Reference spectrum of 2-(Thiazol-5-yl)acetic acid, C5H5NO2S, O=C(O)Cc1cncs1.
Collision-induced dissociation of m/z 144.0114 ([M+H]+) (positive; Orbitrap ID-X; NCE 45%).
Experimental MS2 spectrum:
strong (>30%): 99.0133 [C4H5NS+]
medium (5-30%): 70.9946 72.0025 98.0056 [C4H4NS+] 126.0004 [C5H4NOS+] 144.0111 [C5H6NO2S+]
weak (<5%): 73.0103 100.0212 [C4H6NS+]
